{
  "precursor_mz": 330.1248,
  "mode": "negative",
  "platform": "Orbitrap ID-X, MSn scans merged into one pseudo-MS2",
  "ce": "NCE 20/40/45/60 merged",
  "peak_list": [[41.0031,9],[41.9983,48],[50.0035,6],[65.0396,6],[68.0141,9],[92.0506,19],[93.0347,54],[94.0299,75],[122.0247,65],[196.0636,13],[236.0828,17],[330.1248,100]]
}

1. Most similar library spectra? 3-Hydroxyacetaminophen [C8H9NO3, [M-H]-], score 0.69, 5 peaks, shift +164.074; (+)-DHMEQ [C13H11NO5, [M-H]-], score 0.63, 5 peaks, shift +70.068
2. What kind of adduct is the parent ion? [M-H]-
3. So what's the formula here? C20H17N3O2
4. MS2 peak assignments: 236.0828 C14H10N3O-, 196.0636 C12H8N2O-, 92.0506 C6H6N-, 41.9983 CNO-, 41.0031 C2HO-
5. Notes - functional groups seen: amide; benzene ring; pyridine
6. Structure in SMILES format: CN(C(=O)c1ccc(NC(=O)c2ccncc2)cc1)c1ccccc1
7. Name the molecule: N-{4-[(methylanilino)carbonyl]phenyl}isonicotinamide
